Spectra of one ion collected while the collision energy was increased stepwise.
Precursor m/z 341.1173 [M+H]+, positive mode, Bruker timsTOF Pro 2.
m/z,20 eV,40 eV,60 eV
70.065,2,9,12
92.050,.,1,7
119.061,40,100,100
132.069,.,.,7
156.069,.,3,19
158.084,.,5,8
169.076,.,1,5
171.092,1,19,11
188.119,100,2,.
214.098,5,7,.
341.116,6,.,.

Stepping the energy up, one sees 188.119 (C11H14N3+) lose its lead to 119.061 (C7H7N2+).
Question: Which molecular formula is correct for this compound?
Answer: C18H17ClN4O
Question: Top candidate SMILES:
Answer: [nH]1c(C2CCCN2C(=O)Nc2cccc(Cl)c2)nc2ccccc12
